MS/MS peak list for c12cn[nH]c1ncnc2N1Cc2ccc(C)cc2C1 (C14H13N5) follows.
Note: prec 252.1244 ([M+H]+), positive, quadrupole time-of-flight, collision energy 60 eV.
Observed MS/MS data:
m/z: 65.039 77.039 79.055 91.054 103.054 105.070 107.085 115.054 117.058 117.070 118.065 119.035 120.042 127.055 128.062 130.065 132.080 142.066 154.067 181.074
height: 5 11 6 100 6 21 13 67 19 12 4 18 9 7 6 8 5 5 10 7
Collision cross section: 156.6
